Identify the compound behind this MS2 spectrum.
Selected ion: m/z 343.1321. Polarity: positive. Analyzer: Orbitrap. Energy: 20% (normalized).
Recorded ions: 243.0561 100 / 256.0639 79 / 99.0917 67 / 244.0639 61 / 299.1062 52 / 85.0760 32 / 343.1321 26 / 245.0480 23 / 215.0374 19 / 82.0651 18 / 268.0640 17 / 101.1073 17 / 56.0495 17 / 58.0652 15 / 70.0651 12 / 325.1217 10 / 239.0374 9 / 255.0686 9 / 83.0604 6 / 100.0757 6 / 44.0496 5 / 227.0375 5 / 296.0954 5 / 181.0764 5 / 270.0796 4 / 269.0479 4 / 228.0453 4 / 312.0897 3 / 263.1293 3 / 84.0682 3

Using [M+H]+, the arithmetic 343.1321 - 1.0073 gives 342.1248 Da for M.
Mass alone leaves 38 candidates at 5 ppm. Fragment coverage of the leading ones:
C18H19ClN4O +0.2 ppm, 100%
C15H22N2O5S -0.3 ppm, 99%
C17H19N4O2P +0.8 ppm, 99%
C16H15FN6O2 +2.3 ppm, 93%
The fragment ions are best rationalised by C18H19ClN4O (delta +0.2 ppm, RDBE 11).
Fragment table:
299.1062 C16H16ClN4+, loss of C2H4O
256.0639 C14H11ClN3+, loss of C4H9NO
244.0639 C13H11ClN3+, loss of C5H9NO
99.0917 C5H11N2+, loss of C13H9ClN2O
85.0760 C4H9N2+, loss of C14H11ClN2O
Each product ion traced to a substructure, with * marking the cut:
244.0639 *N(*)C1=Nc2cc(Cl)ccc2Nc2ccccc21
99.0917 *N1CC[N+](*)(C)CC1
Thus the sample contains Clozapine N-oxide (C18H19ClN4O), drawn as C[N+]1([O-])CCN(C2=Nc3cc(Cl)ccc3Nc3ccccc32)CC1.
